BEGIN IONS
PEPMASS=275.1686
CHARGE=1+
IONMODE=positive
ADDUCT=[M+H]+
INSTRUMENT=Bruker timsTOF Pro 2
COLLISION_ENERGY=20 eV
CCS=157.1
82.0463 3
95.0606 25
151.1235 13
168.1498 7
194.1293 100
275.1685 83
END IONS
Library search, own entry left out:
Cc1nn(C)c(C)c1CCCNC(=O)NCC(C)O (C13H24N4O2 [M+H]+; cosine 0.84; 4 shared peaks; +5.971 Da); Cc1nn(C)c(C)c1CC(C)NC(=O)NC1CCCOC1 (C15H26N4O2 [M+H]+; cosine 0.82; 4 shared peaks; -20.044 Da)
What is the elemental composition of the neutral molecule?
C12H20F2N4O
Note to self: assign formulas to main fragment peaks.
194.1293 C10H16N3O+; 168.1498 C9H18N3+; 151.1235 C9H15N2+; 95.0606 C5H7N2+
Any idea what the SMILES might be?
Cn1nccc1C(CNC(=O)NCC(F)F)C(C)C
